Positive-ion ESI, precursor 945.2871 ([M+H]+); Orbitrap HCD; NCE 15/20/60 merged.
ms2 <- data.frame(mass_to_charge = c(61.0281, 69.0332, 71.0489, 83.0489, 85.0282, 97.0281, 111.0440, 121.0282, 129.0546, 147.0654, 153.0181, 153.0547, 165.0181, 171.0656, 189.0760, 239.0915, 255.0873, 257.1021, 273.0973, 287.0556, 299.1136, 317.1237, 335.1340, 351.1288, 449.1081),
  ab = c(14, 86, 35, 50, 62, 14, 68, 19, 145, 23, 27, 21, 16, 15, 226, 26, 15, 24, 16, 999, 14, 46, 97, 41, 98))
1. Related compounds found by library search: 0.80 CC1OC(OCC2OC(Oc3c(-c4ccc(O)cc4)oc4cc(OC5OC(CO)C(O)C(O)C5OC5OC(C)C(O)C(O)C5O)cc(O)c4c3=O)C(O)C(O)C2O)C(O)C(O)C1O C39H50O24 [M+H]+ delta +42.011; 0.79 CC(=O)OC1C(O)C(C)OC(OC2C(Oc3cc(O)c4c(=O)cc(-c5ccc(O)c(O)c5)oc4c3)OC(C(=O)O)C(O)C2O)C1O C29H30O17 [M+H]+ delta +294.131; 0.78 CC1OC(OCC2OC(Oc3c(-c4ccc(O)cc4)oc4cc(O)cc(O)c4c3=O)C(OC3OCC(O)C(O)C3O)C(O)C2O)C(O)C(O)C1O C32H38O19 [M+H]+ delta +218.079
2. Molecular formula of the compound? C41H52O25
3. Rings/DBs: 16
4. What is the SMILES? c1cc(-c2oc3cc(OC4OC(CO)C(O)C(O)C4O)cc(O)c3c(=O)c2OC2OC(COC3OC(C)C(O)C(O)C3O)C(O)C(O)C2OC2OC(C)C(OC(C)=O)C(O)C2O)ccc1O
